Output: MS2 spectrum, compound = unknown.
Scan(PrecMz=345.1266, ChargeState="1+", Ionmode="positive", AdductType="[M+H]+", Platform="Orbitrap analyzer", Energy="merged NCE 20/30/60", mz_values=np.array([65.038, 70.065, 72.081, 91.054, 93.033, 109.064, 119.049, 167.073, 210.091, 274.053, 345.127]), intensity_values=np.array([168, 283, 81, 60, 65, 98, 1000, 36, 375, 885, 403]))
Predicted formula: C18H20N2O3S
Enter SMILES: Cc1cccc(C(=O)Nc2ccc(S(=O)(=O)N3CCCC3)cc2)c1
